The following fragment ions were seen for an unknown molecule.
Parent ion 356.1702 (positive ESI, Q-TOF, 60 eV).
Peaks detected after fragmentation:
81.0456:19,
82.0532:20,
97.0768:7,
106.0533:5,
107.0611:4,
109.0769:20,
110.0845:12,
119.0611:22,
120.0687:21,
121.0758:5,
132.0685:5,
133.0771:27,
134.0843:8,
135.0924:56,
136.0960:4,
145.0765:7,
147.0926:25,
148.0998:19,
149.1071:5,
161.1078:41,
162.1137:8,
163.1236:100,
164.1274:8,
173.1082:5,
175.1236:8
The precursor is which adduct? [M+H]+
Composition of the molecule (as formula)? C16H20F3N5O
Molecular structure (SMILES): CCn1ccnc1C(Nc1nccc(C(F)(F)F)n1)C1CCOCC1
